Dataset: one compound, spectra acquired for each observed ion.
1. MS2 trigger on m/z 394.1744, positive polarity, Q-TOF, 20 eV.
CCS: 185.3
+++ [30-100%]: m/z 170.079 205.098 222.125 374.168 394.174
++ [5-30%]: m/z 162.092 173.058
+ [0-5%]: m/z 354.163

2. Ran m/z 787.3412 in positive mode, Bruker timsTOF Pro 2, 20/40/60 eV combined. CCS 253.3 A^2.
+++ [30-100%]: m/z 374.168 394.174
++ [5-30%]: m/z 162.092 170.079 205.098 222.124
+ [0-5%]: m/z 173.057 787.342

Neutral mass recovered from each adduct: 393.1671 from 394.1744 as [M+H]+, 393.1670 from 787.3412 as [2M+H]+.
- Molecular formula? C20H22F3N3O2
- Peak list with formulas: from the [M+H]+ precursor, 374.168 C20H22F2N3O2+, 222.125 C11H16N3O2+, 205.098 C11H13N2O2+, 173.058 C9H8F3+
- Identify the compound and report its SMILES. CC(NC(=O)NCc1ccc(C(=O)N(C)C)cc1)c1ccc(C(F)(F)F)cc1
- Name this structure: N,N-dimethyl-4-[({[(1R)-1-[4-(trifluoromethyl)phenyl]ethyl]carbamoyl}amino)methyl]benzamide
